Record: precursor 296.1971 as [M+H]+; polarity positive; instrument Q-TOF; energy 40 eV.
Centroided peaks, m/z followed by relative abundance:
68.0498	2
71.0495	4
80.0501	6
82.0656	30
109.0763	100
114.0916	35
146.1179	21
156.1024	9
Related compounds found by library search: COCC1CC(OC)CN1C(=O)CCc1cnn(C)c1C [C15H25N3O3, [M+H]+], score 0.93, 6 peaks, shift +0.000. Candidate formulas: C15H25N3O3 (+0.8 ppm), C13H27F2N3S (+1.5 ppm), C8H22FN9O2 (+6.0 ppm), C15H28ClF2N (+6.7 ppm), C13H22FN7 (-7.6 ppm); 14 CHNOPSFCl formulas within 10 ppm. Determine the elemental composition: C15H25N3O3. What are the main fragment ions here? 114.0916 C6H12NO+, 109.0763 C6H9N2+, 82.0656 C5H8N+. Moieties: amide; methoxy; pyrrolidine; pyrazole. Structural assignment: COCC1CC(OC)CN1C(=O)CCc1c(C)n[nH]c1C.
